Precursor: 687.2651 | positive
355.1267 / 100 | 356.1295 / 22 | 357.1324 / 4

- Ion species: [2M+Na]+
- Best-fit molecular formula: C17H20N2O5
- What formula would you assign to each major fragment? 355.1267 C17H20N2NaO5+
- MS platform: Bruker timsTOF Pro 2
- Which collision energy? 20 eV
- CCS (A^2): 242.6
